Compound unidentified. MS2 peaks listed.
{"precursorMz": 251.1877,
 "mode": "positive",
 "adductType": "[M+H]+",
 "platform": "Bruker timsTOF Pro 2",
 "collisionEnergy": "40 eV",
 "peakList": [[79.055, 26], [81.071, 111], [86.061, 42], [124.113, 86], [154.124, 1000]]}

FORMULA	C13H22N4O
SMILES	Cc1nnc(CN2CCOC3(CCCC3)C2)n1C
